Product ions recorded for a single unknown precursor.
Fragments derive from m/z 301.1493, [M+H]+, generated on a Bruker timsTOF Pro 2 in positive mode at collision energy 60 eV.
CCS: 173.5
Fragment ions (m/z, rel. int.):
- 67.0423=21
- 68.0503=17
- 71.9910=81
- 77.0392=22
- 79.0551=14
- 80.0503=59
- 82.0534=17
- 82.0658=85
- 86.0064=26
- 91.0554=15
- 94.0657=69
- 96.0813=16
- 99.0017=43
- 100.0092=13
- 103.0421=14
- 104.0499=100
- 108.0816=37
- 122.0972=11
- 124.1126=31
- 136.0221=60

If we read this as [M+H]+, the neutral should be 301.1493 - 1.0073 = 300.1420 Da.
Formula: C16H20N4S, +3.9 ppm, RDBE 9 (one of 29 candidates at 10 ppm).
Subformula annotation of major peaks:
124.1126 C8H14N+, loss of C8H7N3S
108.0816 C7H10N+, loss of C9H11N3S
104.0499 C7H6N+, loss of C9H15N3S
94.0657 C6H8N+, loss of C10H13N3S
82.0658 C5H8N+, loss of C11H13N3S
80.0503 C5H6N+, loss of C11H15N3S
77.0392 C6H5+, loss of C10H16N4S; phenyl
68.0503 C4H6N+, loss of C12H15N3S
67.0423 C4H5N+, loss of C12H16N3S
Substructure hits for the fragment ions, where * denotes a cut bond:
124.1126 *C1CC(C)N(C2CC2)C1
108.0816 *C1CC(*)N(C2CC2)C1
77.0392 *c1ccccc1
68.0503 *CN(*)C1CC1
The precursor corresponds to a C16H20N4S species with structure CC1CC(Nc2nc(-c3ccccc3)ns2)CN1C1CC1.
Because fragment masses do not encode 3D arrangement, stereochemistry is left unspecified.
